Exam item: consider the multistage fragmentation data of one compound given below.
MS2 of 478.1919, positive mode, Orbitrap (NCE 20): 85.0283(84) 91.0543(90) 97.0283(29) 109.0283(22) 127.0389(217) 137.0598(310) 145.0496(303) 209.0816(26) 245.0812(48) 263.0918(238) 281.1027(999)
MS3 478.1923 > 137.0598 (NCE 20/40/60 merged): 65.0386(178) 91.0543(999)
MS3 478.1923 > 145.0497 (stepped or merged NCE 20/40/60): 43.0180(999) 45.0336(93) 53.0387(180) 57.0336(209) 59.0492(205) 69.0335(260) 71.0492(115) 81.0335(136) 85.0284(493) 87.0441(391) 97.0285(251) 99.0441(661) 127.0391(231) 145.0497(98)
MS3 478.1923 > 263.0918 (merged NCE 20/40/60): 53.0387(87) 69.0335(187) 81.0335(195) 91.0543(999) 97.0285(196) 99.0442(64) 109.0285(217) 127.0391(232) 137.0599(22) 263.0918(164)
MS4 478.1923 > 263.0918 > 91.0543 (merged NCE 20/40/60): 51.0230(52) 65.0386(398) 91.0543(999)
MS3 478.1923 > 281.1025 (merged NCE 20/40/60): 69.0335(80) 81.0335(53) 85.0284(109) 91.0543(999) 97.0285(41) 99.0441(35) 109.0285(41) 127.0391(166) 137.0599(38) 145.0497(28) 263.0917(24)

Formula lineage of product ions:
C20H32NO12+ -(C12H23NO10)-> C8H9O2+
C20H32NO12+ -(C14H23NO8)-> C6H9O4+
C20H32NO12+ -(C6H17NO7)-> C14H15O5+ -(C7H8O5)-> C7H7+
C20H32NO12+ -(C6H15NO6)-> C14H17O6+
Which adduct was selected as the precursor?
[M+NH4]+
MolecularFormula:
C20H28O12
Classification:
Organooxygen compounds / Carbohydrates and carbohydrate conjugates
Give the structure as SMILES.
C(OC(=O)Cc1ccccc1)C1OC(OC2OC(CO)C(O)C(O)C2O)C(O)C(O)C1O
